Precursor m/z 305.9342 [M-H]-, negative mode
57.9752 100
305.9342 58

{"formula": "C11H6BrN3OS", "precursor_ion": "C11H5BrN3OS-", "groups": "nitrile; benzene ring; pyrimidine; aryl bromide", "smiles": "N#Cc1c(-c2ccc(Br)cc2)[nH]c(=S)[nH]c1=O", "instrument": "Orbitrap ID-X", "collision_energy": "NCE 20/30/60 merged"}
